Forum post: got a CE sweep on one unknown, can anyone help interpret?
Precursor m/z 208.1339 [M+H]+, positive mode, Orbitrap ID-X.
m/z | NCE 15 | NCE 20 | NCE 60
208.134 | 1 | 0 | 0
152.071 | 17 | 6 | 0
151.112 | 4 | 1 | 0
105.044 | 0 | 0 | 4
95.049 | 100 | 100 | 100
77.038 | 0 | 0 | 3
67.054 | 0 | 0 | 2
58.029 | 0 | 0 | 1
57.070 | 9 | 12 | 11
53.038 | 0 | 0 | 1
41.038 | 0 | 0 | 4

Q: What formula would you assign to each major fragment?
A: 152.071 C8H10NO2+, 95.049 C6H7O+, 57.070 C4H9+
Q: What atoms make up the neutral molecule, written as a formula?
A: C12H17NO2
Q: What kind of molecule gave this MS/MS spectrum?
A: Benzene and substituted derivatives / Phenyl methylcarbamates
Q: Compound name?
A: Fenobucarb
Q: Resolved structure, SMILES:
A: CCC(C)c1ccccc1OC(=O)NC
